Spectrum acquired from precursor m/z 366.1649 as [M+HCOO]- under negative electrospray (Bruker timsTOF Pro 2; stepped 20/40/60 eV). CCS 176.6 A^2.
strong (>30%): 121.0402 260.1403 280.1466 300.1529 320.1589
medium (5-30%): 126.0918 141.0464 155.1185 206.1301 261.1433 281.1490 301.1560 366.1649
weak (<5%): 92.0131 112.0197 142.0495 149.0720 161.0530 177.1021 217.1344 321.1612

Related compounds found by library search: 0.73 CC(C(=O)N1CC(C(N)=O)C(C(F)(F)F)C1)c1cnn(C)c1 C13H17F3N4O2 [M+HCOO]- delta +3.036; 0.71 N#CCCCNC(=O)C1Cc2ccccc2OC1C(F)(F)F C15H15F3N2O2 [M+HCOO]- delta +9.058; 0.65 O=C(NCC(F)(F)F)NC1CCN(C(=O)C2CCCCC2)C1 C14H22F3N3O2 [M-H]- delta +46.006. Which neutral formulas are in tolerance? C14H22F3N3O2 (+0.9 ppm), C19H25ClFN (+2.3 ppm), C12H27N5OS2 (+3.1 ppm), C9H23ClF3N7 (+3.6 ppm); 25 CHNOPSFCl formulas within 10 ppm. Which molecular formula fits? C14H22F3N3O2. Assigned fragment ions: 320.1589 C14H21F3N3O2-, 300.1529 C14H20F2N3O2-, 280.1466 C14H19FN3O2-, 260.1403 C14H18N3O2-, 206.1301 C11H16N3O-, 155.1185 C8H15N2O-, 126.0918 C7H12NO-, 121.0402 C6H5N2O-. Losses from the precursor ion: CH2O2 (formic acid from the adduct) to 320.1589. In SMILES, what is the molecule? NC(=O)C1CN(CCC(=O)NC2CCCC2)CC1C(F)(F)F.
